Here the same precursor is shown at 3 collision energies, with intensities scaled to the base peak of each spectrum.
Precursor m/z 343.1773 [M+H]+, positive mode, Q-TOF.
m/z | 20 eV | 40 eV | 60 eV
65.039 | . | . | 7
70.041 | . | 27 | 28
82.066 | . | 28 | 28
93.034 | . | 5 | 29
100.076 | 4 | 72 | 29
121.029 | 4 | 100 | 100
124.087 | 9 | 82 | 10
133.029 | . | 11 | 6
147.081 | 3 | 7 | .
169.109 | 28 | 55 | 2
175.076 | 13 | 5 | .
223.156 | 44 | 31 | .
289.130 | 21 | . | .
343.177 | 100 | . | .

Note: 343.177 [C18H23N4O3+] is the top peak at low CE, replaced by 121.029 [C7H5O2+] once the energy is high.
Formula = C18H22N4O3
Smiles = O=C(c1ccccc1OCC1CC1)N1CCC(O)(Cn2ccnn2)C1
